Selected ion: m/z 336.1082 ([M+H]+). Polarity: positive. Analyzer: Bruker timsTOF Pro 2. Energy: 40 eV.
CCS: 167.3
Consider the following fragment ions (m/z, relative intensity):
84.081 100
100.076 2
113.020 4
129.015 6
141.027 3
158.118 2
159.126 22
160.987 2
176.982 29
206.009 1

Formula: C14H19F2NO4S
Molecule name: 4-(2,6-difluorobenzenesulfonyl)-6-(methoxymethyl)-2,2-dimethylmorpholine
Propose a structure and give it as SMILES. COCC1CN(S(=O)(=O)c2c(F)cccc2F)CC(C)(C)O1
